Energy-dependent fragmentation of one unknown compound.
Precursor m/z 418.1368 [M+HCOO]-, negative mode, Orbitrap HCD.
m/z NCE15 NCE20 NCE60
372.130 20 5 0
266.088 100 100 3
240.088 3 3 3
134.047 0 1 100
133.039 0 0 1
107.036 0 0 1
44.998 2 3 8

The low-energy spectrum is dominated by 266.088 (C10H12N5O4-), the high-energy spectrum by 134.047 (C5H4N5-).
- Can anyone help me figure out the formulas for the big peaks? 372.130 C17H18N5O5-, 266.088 C10H12N5O4-, 134.047 C5H4N5-
- From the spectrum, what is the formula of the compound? C17H19N5O5
- Common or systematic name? N6-(4-Hydroxybenzyl)-adenosine
- Please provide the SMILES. OCC1OC(n2cnc3c(NCc4ccc(O)cc4)ncnc32)C(O)C1O
- Has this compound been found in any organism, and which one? Solanum lycopersicum, Gastrodia elata
